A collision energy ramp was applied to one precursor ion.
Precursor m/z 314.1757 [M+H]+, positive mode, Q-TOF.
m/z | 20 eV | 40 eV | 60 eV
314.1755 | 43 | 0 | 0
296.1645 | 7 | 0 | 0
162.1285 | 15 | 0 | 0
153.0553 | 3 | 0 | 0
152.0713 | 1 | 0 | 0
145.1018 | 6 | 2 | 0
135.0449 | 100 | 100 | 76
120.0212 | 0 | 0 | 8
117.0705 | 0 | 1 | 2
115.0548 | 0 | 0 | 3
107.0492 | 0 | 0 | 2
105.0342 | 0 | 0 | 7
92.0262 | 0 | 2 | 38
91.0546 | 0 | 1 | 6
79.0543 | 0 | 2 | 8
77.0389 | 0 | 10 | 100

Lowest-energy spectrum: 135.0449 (C8H7O2+) on top. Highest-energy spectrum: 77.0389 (C6H5+) on top.
Q: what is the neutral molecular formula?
C19H23NO3
Proper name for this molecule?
N-(2-benzyl-3-hydroxy-2-methylpropyl)-2-methoxybenzamide
Structure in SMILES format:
COc1ccccc1C(=O)NCC(C)(CO)Cc1ccccc1
